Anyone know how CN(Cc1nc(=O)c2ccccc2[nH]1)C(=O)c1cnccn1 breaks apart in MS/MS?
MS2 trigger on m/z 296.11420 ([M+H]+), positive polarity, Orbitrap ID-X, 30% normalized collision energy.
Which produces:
s (>30%): 278.10400
m (5-30%): 97.03969,125.03460,147.05543,150.06626,177.06619,237.07744,253.07224
w (<5%): 129.04474,159.05539,189.08981,296.11466
